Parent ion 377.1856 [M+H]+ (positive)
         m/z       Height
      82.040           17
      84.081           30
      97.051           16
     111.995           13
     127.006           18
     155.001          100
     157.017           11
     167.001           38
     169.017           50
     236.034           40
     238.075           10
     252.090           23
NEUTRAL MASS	376.1778
CANDIDATE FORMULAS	C18H25ClN6O (+1.3 ppm), C16H29FN4OS2 (+4.4 ppm), C15H31ClF2N2O2S (+5.4 ppm); 80 CHNOPSFCl formulas within 10 ppm
FORMULA	C18H25ClN6O
SMILES	CC(C)(C)n1ncnc1CNc1ncc(C(=O)N2CCCCC2)cc1Cl
INSTRUMENT	Bruker timsTOF Pro 2
COLLISION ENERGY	60 eV
CCS	200.1
